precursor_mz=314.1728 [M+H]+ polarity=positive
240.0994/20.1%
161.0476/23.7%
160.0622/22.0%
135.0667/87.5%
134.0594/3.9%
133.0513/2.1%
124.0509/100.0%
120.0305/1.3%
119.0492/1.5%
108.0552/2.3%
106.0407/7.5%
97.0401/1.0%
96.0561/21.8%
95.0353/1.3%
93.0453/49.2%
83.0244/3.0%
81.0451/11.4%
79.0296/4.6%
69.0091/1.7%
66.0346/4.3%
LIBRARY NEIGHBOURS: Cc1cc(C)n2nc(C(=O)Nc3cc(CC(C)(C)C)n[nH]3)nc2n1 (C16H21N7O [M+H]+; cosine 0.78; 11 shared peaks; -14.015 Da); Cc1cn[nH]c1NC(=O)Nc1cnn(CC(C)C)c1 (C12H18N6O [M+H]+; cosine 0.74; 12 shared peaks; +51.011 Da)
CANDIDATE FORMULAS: C17H22F3NO (+0.6 ppm), C15H19N7O (+1.3 ppm), C11H27N3O5S (-5.2 ppm), C12H23N7OS (-9.4 ppm); 28 CHNOPSFCl formulas within 10 ppm
FORMULA: C15H19N7O
FRAGMENTS: 161.0476 C7H5N4O+, 135.0667 C6H7N4+, 124.0509 C5H6N3O+
SMILES: CCC(C)n1nc(NC(=O)c2nc3nccc(C)n3n2)cc1C
INSTRUMENT: Bruker timsTOF Pro 2
COLLISION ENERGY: 60 eV
CCS: 178.6
